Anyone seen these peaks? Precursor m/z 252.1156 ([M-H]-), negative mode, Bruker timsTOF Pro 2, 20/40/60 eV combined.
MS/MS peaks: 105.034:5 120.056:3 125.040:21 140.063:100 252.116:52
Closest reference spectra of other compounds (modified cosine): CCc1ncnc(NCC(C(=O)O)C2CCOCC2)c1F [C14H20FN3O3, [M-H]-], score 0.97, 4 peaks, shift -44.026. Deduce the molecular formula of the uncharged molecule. C12H16FN3O2. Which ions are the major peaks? 140.063 C6H7FN3-, 120.056 C6H6N3-. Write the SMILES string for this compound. CCc1ncnc(NC2CCCC2C(=O)O)c1F. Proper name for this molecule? rac-(1R,2S)-2-[(6-ethyl-5-fluoropyrimidin-4-yl)amino]cyclopentane-1-carboxylic acid.
